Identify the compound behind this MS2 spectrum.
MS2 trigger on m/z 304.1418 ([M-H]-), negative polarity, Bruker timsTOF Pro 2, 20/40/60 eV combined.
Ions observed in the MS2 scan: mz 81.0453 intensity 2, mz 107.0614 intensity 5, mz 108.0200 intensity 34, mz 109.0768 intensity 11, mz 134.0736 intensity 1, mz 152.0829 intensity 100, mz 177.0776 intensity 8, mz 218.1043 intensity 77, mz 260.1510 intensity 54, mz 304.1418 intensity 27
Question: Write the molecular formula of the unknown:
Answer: C14H19N5O3
Question: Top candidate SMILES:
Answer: CCCc1cc(C(=O)Nc2ccn(C(C)(C)C(=O)O)n2)[nH]n1
